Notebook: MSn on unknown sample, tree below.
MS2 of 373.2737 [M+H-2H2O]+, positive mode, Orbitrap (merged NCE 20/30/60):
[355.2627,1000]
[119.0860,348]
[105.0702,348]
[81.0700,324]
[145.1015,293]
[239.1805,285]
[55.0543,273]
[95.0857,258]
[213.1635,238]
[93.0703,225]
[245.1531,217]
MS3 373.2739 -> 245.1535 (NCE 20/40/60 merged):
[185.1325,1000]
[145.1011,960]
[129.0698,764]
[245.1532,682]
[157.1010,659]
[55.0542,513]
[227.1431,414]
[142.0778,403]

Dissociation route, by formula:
C24H37O3+ -(C8H16O)-> C16H21O2+
{"formula": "C24H40O5", "class": "Bile acids, alcohols and derivatives", "np_class": "Terpenoids / Steroids / Cholane steroids", "smiles": "CC(CCC(=O)O)C1CCC2C3C(O)CC4CC(O)CCC4(C)C3CC(O)C12C", "name": "cholic acid"}
